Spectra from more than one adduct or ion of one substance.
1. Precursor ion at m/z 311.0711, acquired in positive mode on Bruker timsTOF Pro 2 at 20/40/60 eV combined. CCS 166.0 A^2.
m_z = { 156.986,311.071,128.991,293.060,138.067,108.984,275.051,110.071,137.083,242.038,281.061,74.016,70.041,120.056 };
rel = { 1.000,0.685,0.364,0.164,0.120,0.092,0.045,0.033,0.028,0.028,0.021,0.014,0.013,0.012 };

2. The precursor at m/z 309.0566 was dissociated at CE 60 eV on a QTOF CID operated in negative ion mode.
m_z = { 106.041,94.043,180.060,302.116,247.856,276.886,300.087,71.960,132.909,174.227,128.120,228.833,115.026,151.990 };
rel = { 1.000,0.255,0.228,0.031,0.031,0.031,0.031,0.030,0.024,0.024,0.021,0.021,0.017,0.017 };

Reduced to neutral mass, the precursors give 310.0638 from 311.0711 as [M+H]+, 310.0639 from 309.0566 as [M-H]-.
FORMULA: C13H12ClFN4O2
FRAGMENTS: from the [M-H]- precursor, 180.060 C10H11ClN-; 106.041 C5H4N3-
SMILES: O=C(NC1CCOC1c1ncn[nH]1)c1cccc(Cl)c1F
